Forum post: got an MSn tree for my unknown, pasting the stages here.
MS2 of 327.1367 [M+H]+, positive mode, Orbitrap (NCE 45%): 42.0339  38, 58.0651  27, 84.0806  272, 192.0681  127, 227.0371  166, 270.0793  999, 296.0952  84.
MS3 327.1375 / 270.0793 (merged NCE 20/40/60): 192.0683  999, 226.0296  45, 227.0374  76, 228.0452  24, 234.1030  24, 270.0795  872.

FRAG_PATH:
C18H20ClN4+, minus C3H7N gives C15H13ClN3+
Which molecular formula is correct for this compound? C18H19ClN4
Which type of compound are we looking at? Dibenzodiazepines
Structure, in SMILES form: CN1CCN(C2=Nc3cc(Cl)ccc3Nc3ccccc32)CC1
Compound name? clozapine
